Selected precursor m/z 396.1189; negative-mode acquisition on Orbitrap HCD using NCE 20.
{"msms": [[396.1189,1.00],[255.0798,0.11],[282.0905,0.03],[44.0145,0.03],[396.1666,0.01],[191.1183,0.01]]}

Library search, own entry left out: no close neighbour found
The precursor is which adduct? [M-H]-
exact_mass_neutral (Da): 397.1272
Formula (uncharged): C18H21F2N3O3S
Structure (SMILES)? c1c(S(=O)(=O)NCc2ccc(F)cc2F)cn2c1C(=O)N(CC(C)C)CC2
